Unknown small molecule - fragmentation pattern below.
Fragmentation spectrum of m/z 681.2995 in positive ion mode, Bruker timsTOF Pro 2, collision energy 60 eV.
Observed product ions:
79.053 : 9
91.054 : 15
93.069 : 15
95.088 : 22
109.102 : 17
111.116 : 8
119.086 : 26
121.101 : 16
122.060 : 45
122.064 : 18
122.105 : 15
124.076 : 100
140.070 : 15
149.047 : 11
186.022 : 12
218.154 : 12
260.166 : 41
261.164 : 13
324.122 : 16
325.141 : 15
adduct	[2M+H]+
neutral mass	340.1457
precursor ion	C32H49N4O8S2+
fragments	260.166 C16H22NO2+; 124.076 C7H10NO+; 122.060 C7H8NO+; 121.101 C9H13+; 119.086 C9H11+; 109.102 C8H13+; 93.069 C7H9+; 91.054 C7H7+
formula	C16H24N2O4S
smiles	COc1ccc(S(N)(=O)=O)cc1NC(=O)CCC1CCCCC1
name	3-cyclohexyl-N-(2-methoxy-5-sulfamoylphenyl)propanamide
